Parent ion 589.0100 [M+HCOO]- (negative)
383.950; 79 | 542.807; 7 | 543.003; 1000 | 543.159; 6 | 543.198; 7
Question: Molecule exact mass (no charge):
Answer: 544.0123
Question: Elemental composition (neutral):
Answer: C18H18ClIN6O4
Question: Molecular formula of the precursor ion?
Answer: C19H19ClIN6O6-
Question: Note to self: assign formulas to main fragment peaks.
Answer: 543.003 C18H17ClIN6O4-
Question: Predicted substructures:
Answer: amide; alcohol; benzene ring; imidazole; pyrimidine; aryl chloride
Question: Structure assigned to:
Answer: 2-Cl-IB-Meca
Question: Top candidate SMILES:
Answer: c1nc2c(NCc3cccc(I)c3)nc(Cl)nc2n1C1OC(C(=O)NC)C(O)C1O
Question: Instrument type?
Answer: Orbitrap ID-X
Question: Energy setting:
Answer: 20% (normalized)
